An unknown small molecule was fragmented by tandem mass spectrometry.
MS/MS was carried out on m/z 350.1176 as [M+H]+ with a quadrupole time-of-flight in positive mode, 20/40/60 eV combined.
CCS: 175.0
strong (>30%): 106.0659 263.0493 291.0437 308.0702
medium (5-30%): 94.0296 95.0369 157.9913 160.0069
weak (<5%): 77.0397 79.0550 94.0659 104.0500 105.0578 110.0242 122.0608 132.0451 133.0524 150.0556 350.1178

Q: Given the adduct [M+H]+, what is the neutral mass? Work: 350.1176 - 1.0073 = 349.1103 Da.
Elemental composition C16H19N3O4S (+2.0 ppm, RDBE 9), picked from 86 formulas within 10 ppm.
Fragment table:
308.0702 C13H14N3O4S+, loss of propene (C3H6)
291.0437 C13H11N2O4S+, loss of C3H9N
263.0493 C12H11N2O3S+, loss of C4H9NO
160.0069 C5H6NO3S+, loss of C11H14N2O
157.9913 C5H4NO3S+, loss of C11H16N2O
106.0659 C7H8N+, loss of C9H12N2O4S
94.0296 C5H4NO+, loss of C11H16N2O3S
Parts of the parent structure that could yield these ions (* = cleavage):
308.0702 *Oc1ccc(S(=O)(=O)Nc2ccc(CC(N)=O)cc2)cn1
291.0437 *Oc1ccc(S(=O)(=O)Nc2ccc(CC(*)=O)cc2)cn1
263.0493 *Cc1ccc(NS(=O)(=O)c2ccc(O*)nc2)cc1
160.0069 *Oc1ccc(S(*)(=O)=O)cn1
The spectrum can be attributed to 2-{4-[6-(propan-2-yloxy)pyridine-3-sulfonamido]phenyl}acetamide, C16H19N3O4S, CC(C)Oc1ccc(S(=O)(=O)Nc2ccc(CC(N)=O)cc2)cn1.
